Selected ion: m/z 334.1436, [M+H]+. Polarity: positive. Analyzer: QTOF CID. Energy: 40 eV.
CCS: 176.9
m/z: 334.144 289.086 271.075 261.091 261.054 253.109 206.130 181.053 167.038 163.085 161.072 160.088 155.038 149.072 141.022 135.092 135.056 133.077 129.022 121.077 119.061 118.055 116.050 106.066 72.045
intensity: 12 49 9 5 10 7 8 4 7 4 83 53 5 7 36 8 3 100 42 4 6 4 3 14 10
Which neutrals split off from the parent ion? C2H7N (dimethylamine or ethylamine) to 289.086. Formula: C16H20ClN5O. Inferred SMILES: CN(C)C(=O)c1c[nH]nc1C1CCCN(c2ccncc2Cl)C1.
